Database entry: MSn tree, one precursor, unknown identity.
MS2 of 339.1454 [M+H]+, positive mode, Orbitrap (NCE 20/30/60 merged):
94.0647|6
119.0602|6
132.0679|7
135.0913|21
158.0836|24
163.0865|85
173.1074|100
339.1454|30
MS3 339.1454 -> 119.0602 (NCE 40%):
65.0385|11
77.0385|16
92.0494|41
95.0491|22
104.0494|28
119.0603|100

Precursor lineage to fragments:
C18H19N4O3+ -(C11H12N2O3)-> C7H7N2+
FORMULA: C18H18N4O3
SMILES: CC(C)C(NC(=O)c1ccc(C(=O)O)cn1)c1nc2ccccc2[nH]1
